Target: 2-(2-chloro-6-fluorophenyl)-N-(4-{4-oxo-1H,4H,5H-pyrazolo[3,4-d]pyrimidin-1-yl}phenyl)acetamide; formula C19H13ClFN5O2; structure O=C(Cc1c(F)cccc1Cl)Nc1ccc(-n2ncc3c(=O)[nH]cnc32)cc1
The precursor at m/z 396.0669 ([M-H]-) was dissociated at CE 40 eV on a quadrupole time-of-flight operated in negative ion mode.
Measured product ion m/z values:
x=252.0526 y=100 (C12H6N5O2-), x=376.0599 y=17 (C19H11ClN5O2-), x=182.0357 y=15, x=225.0650 y=14, x=306.0436 y=12, x=143.0071 y=7 (C7H5ClF-), x=326.0497 y=6, x=396.0675 y=5 (C19H12ClFN5O2-), x=290.0736 y=4, x=360.0892 y=3 (C19H11FN5O2-), x=236.0578 y=3 (C12H6N5O-), x=155.0480 y=3
